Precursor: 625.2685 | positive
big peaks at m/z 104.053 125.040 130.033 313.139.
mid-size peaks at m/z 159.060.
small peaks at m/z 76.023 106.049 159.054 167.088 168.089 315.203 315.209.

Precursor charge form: [2M+H]+
neutral_monoisotopic_mass: 312.1308
Suggest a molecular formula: C15H21FN2O2S
Formula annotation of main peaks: 125.040 C7H6FO+; 104.053 C4H10NS+; 76.023 C2H6NS+
What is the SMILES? CC(C)Oc1ccc(CNC(=O)N2CCSCC2)cc1F
MS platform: Bruker timsTOF Pro 2
Which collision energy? stepped 20/40/60 eV
CCS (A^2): 249.1
